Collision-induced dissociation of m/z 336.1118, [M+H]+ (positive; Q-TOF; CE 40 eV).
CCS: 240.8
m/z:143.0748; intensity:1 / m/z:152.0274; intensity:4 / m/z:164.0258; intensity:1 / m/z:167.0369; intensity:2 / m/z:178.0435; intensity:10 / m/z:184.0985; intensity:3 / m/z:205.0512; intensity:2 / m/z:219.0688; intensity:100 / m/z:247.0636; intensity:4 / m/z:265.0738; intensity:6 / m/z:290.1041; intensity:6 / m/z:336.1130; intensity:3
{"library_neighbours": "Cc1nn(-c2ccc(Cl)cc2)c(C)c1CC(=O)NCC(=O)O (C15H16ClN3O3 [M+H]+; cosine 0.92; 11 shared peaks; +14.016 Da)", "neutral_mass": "335.1037", "candidate_formulas": "C16H18ClN3O3 (+2.5 ppm), C12H24Cl2FNO4 (-6.3 ppm), C11H24ClF2N3S2 (-6.9 ppm); 74 CHNOPSFCl formulas within 10 ppm", "formula": "C16H18ClN3O3", "fragments": "290.1041 C15H17ClN3O+, 247.0636 C13H12ClN2O+, 219.0688 C12H12ClN2+", "smiles": "Cc1nn(-c2ccc(Cl)cc2)c(C)c1CC(=O)NC(C)C(=O)O"}
